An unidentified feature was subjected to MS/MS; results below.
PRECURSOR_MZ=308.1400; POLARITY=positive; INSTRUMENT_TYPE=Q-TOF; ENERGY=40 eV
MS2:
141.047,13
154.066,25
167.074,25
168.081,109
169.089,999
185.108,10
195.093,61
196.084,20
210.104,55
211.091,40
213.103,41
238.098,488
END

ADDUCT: [M+H]+
FORMULA: C18H17N3O2
GROUPS: benzene ring; pyridine
SMILES: c1ccc2c(-c3nc(C4CCOC4)no3)cc(C3CC3)nc2c1
